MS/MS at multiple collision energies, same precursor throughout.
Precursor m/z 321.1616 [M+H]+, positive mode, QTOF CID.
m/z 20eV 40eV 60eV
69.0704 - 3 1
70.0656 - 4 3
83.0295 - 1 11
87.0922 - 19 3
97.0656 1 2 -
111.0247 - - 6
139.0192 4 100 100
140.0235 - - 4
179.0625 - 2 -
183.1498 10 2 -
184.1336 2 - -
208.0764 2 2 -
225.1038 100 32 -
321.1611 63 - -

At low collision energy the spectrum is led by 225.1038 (C11H14FN2O2+); at high energy, 139.0192 (C7H4FO2+) takes over.
{"fragments": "225.1038 C11H14FN2O2+, 183.1498 C10H19N2O+, 139.0192 C7H4FO2+, 87.0922 C4H11N2+, 83.0295 C5H4F+", "formula": "C17H21FN2O3", "smiles": "O=C(NC1CCN(C(=O)C2CCCC2)C1)c1ccc(O)cc1F"}
